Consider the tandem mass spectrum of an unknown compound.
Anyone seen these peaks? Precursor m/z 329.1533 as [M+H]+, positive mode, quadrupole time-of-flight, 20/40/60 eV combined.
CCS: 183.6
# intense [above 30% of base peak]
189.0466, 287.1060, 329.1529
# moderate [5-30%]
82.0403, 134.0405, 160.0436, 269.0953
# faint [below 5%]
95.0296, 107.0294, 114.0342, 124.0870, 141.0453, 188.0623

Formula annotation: C16H17FN6O. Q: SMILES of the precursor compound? CC(C)n1cnnc1CNC(=O)c1ccn(-c2cccc(F)c2)n1.
